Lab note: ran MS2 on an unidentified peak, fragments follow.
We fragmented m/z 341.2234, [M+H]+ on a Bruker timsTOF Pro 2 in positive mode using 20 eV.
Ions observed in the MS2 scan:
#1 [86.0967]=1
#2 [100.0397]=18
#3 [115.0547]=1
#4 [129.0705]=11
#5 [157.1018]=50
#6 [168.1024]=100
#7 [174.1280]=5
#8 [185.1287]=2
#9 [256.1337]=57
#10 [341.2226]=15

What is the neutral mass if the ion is [M+H]+? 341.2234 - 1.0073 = 340.2161 Da.
Exam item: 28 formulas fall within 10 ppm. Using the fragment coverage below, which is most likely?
C14H28N8S +1.1 ppm, 93%
C11H29FN8OS -2.3 ppm, 65%
C21H28N2O2 +3.1 ppm, 100%
C16H29ClN6 +5.6 ppm, 67%
Peak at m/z 100.0397: consistent with C4H6NO2+ from C21H28N2O2, impossible for C14H28N8S.
Fragment-based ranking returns C21H28N2O2; error = +3.1 ppm, RDBE = 9.
Proposed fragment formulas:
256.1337 C16H18NO2+, loss of C5H11N
168.1024 C9H14NO2+, loss of C12H15N
157.1018 C12H13+, loss of C9H16N2O2
129.0705 C10H9+, loss of C11H20N2O2
100.0397 C4H6NO2+, loss of C17H23N
Possible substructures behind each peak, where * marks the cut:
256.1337 *C(=O)CCC(=O)NCC1C2CCc3ccccc3C21
168.1024 *C(=O)CCC(=O)NC1CCCC1
157.1018 *CC1C2CCc3ccccc3C12
129.0705 *C1CCc2ccccc2C1*
Candidate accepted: C(NC(=O)CCC(=O)NC1CCCC1)C1C2CCc3ccccc3C21, C21H28N2O2.
